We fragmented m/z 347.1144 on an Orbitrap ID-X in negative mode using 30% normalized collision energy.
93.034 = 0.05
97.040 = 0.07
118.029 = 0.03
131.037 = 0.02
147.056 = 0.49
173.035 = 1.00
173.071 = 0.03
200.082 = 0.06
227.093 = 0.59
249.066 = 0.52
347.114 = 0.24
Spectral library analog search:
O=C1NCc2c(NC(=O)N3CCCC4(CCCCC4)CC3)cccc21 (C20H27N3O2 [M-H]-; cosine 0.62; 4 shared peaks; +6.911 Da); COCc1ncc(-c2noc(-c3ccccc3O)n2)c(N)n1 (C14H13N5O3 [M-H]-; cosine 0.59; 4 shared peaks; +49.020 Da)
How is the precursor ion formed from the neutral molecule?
[M-H]-
Proposed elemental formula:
C19H16N4O3
Can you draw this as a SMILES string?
Cn1cc(Oc2ccccc2C(=O)Nc2ccc3c(c2)CC(=O)N3)cn1
